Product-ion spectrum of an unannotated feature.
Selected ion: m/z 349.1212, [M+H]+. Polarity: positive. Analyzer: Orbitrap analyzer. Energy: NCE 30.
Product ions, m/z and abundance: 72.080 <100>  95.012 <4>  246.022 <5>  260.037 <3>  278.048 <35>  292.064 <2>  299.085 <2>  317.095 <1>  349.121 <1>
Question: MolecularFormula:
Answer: C17H20N2O4S
Question: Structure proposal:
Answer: C1Cc2c(sc(NC(=O)c3ccco3)c2C(=O)OC)CN1C(C)C
